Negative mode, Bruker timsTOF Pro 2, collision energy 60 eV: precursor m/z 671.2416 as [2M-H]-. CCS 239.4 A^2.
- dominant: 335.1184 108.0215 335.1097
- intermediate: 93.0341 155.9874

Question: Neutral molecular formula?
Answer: C15H20N4O3S
Question: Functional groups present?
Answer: methoxy, sulfonamide, benzene ring, piperidine
Question: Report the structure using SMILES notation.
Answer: COc1ccccc1S(=O)(=O)N1CCC(c2n[nH]c(C)n2)CC1
